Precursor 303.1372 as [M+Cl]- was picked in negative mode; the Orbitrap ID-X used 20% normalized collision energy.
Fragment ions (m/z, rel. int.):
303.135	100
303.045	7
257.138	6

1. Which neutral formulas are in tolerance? C15H24O4 (+1.3 ppm), C13H26F2OS (+2.1 ppm), C16H20N4 (-3.7 ppm); 6 CHNOPSFCl formulas within 5 ppm
2. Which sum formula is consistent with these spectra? C15H24O4
3. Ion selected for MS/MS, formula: C15H24ClO4-
